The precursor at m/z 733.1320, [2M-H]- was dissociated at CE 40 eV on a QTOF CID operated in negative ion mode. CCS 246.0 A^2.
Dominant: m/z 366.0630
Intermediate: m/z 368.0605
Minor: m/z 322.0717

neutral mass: 367.0701
formula: C14H16F3NO5S
